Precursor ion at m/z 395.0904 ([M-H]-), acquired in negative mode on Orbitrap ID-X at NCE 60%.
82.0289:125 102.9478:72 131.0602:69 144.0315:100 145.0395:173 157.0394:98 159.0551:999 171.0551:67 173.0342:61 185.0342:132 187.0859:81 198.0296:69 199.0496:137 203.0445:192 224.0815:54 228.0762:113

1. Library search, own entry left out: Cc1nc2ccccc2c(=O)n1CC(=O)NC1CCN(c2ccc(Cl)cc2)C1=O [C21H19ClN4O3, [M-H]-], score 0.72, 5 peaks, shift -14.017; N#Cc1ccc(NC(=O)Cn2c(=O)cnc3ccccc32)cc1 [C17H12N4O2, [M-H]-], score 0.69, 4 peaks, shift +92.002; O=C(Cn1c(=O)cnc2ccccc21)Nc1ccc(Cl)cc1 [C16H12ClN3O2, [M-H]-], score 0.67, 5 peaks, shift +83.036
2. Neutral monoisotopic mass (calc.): 396.0989
3. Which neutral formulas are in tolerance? C20H17ClN4O3 (-3.1 ppm), C11H18F2N8O2S2 (+3.7 ppm), C19H9FN10 (-4.8 ppm); 102 CHNOPSFCl formulas within 5 ppm
4. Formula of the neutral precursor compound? C20H17ClN4O3
5. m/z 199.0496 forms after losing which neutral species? C9H9ClN2O
6. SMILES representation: O=C(Cn1c(=O)cnc2cc(C(=O)NC3CC3)ccc21)Nc1ccc(Cl)cc1
